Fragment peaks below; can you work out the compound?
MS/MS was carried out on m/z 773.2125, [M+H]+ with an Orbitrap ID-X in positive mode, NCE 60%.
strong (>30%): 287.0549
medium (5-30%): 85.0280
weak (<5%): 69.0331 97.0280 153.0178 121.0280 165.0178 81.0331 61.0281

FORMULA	C33H40O21
RDBE	14
CLASS	Phenylpropanoids and polyketides / Flavonoids
NAME	Kaempferol 3-sophoroside-7-glucoside
SMILES	O=c1c(OC2OC(CO)C(O)C(O)C2OC2OC(CO)C(O)C(O)C2O)c(-c2ccc(O)cc2)oc2cc(OC3OC(CO)C(O)C(O)C3O)cc(O)c12
REPORTED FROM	Equisetum ramosissimum, Crocus sativus, Brassica napus, Equisetum hyemale, among others
